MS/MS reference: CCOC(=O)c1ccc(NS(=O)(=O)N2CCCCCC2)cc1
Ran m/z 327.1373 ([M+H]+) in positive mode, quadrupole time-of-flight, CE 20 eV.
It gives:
70.0652|76; 92.0492|91; 98.0965|733; 108.0448|84; 120.0447|808; 136.0761|83; 162.0588|642; 164.0712|999; 190.1470|99; 191.1549|69; 217.1337|113; 234.1362|79; 235.1430|89; 255.1161|36; 263.1758|114; 327.1370|690
CCS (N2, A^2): 178.1
